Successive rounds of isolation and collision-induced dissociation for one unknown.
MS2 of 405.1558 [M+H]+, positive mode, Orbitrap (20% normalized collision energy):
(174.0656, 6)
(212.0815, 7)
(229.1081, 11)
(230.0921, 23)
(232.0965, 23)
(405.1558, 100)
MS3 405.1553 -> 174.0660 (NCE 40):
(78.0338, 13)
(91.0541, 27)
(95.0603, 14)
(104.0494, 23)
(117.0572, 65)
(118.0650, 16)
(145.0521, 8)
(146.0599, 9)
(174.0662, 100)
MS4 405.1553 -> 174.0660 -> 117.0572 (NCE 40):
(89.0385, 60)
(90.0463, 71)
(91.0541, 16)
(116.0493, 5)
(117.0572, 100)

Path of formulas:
C22H21N4O4+ -(C13H13NO3)-> C9H8N3O+ -(CHN2O)-> C8H7N+
Molecular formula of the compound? C22H20N4O4. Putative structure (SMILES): O=C(CC1COc2ccccc2O1)N1CC(n2nc(-c3ccncc3)ccc2=O)C1.
